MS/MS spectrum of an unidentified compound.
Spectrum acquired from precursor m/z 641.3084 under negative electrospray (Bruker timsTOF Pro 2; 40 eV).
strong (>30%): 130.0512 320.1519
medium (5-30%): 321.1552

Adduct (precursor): [2M-H]-
Molecular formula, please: C17H23NO5
Detected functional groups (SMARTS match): carboxylic acid; amide; methoxy; benzene ring; morpholine
Predicted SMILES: COc1ccccc1CC(C)CC(=O)N1CCOC(C(=O)O)C1
